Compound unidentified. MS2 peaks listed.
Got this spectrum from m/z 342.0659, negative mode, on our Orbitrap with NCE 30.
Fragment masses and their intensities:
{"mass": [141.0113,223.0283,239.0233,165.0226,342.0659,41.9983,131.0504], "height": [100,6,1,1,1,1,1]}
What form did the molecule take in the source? [M-H]-. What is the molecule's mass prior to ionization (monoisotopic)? 343.0724. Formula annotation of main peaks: 141.0113 C7H6ClO-. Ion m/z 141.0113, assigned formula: C7H6ClO-. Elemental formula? C17H14ClN3O3. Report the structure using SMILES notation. c1ccccc1-c1nonc1NC(=O)COc1ccc(Cl)cc1C.
